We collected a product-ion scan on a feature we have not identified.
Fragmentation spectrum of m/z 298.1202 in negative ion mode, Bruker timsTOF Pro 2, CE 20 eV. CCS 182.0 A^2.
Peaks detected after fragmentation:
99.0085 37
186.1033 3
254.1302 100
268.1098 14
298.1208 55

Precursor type [M-H]-; M(neutral) = 298.1202 + 1.0073 = 299.1275 Da.
Within 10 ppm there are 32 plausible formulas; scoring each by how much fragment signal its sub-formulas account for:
C16H17N3O3 +1.6 ppm, 100%
C13H18FN3O4 -2.2 ppm, 100%
C8H21N5O5S +3.8 ppm, 100%
C14H22NO4P -3.9 ppm, 100%
C15H22ClNO3 -4.5 ppm, 100%
Equal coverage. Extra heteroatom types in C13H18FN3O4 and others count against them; C16H17N3O3 stands (+1.6 ppm, RDBE 10).
Breaking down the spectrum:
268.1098 C15H14N3O2-, loss of formaldehyde (CH2O)
254.1302 C15H16N3O-, loss of carbon dioxide (CO2)
186.1033 C11H12N3-, loss of C5H4O3
99.0085 C4H3O3-, loss of C12H13N3
Likely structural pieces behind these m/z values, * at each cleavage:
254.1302 *C1CC(=O)N(c2cccc(-n3nc(C)cc3C)c2)C1
186.1033 *N(*)c1cccc(-n2nc(C)cc2C)c1
99.0085 *C(=O)CC(*)C(=O)O
Structure: Cc1cc(C)n(-c2cccc(N3CC(C(=O)O)CC3=O)c2)n1 (C16H17N3O3).
